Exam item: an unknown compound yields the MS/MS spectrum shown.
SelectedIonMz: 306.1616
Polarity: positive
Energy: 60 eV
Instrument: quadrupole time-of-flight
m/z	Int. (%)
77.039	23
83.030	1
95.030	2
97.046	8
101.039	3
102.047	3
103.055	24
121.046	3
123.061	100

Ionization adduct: [M+H]+. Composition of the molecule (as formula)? C16H20FN3O2. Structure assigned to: (3R,4R)-1-[(4-fluoro-3-methylphenyl)methyl]-4-[(1-methyl-1H-pyrazol-4-yl)oxy]pyrrolidin-3-ol. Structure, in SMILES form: Cc1cc(CN2CC(O)C(Oc3cnn(C)c3)C2)ccc1F.
